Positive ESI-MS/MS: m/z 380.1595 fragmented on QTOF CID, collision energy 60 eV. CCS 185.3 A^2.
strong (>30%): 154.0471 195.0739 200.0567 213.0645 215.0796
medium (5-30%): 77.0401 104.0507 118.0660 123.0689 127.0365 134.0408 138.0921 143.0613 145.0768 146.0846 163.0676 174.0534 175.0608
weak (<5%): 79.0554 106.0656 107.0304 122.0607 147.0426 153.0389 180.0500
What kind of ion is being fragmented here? [M+H]+. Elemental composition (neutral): C19H20F3N3O2. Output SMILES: COc1cccc(C)c1NC(=O)C1CCc2nc(C)nc(C(F)(F)F)c2C1. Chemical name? N-(2-methoxy-6-methylphenyl)-2-methyl-4-(trifluoromethyl)-5,6,7,8-tetrahydroquinazoline-6-carboxamide.
